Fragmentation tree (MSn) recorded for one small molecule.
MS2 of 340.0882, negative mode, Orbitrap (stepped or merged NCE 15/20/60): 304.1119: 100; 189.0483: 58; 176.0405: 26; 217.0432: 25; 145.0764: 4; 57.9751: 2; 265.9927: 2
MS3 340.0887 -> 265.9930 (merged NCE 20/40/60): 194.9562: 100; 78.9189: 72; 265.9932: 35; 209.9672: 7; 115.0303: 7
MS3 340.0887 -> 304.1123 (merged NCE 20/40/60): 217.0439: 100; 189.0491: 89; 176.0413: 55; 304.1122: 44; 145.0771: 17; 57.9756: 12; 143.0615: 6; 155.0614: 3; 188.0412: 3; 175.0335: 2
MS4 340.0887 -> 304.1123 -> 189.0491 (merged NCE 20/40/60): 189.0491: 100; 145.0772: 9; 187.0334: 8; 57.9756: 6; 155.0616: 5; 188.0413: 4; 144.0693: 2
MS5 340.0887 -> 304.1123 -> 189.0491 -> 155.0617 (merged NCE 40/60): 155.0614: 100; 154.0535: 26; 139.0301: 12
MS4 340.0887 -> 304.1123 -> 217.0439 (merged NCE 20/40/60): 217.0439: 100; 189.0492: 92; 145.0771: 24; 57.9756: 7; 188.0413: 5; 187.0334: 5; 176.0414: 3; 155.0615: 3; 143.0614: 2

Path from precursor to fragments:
C15H19ClN3O2S- -(ClH)-> C15H18N3O2S- -(C5H9NO2)-> C10H9N2S- -(H2S)-> C10H7N2-
C15H19ClN3O2S- -(ClH)-> C15H18N3O2S- -(C4H9NO)-> C11H9N2OS-
{"adduct": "[M+Cl]-", "formula": "C15H19N3O2S", "smiles": "c1(SCC(=O)N2CCOCC2)nc2c(C)c(C)ccc2[nH]1"}
